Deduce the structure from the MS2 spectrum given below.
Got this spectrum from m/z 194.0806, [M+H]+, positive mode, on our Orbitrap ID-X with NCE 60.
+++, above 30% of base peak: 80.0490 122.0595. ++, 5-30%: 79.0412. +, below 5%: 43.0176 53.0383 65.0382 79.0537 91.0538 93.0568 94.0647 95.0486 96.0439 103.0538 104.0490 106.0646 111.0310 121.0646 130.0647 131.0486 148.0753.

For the [M+H]+ case the neutral comes to 194.0806 - 1.0073 = 193.0733 Da.
Candidates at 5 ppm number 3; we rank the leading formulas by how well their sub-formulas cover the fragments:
C10H11NO3 -3.0 ppm, 100%
C8H13F2NS -1.8 ppm, 48%
C5H12ClN5O +1.5 ppm, 47%
The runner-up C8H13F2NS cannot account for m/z 122.0595, which C10H11NO3 explains as C7H8NO+.
Result: C10H11NO3 explains the most MS/MS signal at -3.0 ppm, RDBE 6.
Sub-formulas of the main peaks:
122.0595 C7H8NO+, loss of C3H4O2
80.0490 C5H6N+, loss of C5H6O3
79.0412 C5H5N+, loss of C5H7O3
53.0383 C4H5+, loss of C6H7NO3
Result: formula C10H11NO3, SMILES c1cncc(C2(O)CC(C(=O)O)C2)c1
